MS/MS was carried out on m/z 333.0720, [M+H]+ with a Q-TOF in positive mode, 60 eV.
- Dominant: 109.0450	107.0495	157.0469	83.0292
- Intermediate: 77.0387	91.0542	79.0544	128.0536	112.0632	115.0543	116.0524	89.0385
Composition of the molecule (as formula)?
C13H14F2N2O4S
SMILES:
CCc1nnc(CS(=O)(=O)Cc2cccc(OC(F)F)c2)o1
What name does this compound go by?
2-({[3-(difluoromethoxy)phenyl]methanesulfonyl}methyl)-5-ethyl-1,3,4-oxadiazole
